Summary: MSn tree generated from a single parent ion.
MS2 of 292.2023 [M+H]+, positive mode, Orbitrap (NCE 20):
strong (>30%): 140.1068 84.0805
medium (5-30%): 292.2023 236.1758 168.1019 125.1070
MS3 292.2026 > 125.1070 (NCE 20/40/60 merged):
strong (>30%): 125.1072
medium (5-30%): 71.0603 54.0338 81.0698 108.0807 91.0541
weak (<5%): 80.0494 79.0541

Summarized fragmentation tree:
C16H26N3O2+ -(C9H13NO2)-> C7H13N2+
Molecular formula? C16H25N3O2
Report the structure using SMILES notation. CCC(=O)N1CCCCC1c1nc(C2CCCCC2)no1
